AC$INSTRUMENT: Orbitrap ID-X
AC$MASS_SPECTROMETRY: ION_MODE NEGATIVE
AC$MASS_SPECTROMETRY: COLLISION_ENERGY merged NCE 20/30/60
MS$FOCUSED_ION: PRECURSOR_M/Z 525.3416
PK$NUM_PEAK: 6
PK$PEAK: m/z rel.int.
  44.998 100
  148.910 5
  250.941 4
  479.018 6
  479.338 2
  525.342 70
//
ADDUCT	[M+HCOO]-
NEUTRAL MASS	480.3451
CANDIDATE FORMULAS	C28H48O6 (-3.5 ppm), C19H45ClN10O2 (+3.8 ppm), C21H48N6O4S (-5.0 ppm); 27 CHNOPSFCl formulas within 5 ppm
FORMULA	C28H48O6
FRAGMENTS	44.998 CHO2-
NP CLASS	Terpenoids / Steroids
SMILES	OC(C(C)C1CCC2C3COC(=O)C4CC(O)C(O)CC4(C)C3CCC12C)C(O)C(C)C(C)C
REPORTED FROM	Vicia faba, Catharanthus roseus, among others
